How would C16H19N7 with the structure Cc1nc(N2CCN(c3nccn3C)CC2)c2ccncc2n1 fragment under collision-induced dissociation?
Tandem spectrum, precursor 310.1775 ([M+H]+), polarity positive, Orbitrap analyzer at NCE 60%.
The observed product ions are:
m/z,интенсивность,отнесение
56.049,5.9,C3H6N+
83.060,9.9,C4H7N2+
122.071,6.4,C6H8N3+
123.067,6.2,
124.087,100.0,C6H10N3+
144.056,24.0,C8H6N3+
146.071,4.8,C8H8N3+
150.103,17.7,C8H12N3+
160.087,41.6,
187.098,77.6,C10H11N4+
213.114,16.5,C12H13N4+
241.120,12.9,
